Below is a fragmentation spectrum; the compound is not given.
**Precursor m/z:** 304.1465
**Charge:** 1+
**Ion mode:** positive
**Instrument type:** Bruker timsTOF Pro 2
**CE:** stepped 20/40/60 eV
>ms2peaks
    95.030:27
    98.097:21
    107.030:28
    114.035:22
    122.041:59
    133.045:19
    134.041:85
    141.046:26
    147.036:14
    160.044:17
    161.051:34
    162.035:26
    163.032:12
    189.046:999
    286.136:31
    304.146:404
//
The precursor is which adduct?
[M+H]+
Anyone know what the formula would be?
C16H18FN3O2
Structural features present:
amide; alcohol; benzene ring; piperidine; pyrazole; aryl fluoride
Best-matching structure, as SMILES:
CC1CC(O)CCN1C(=O)c1cnn(-c2ccccc2F)c1
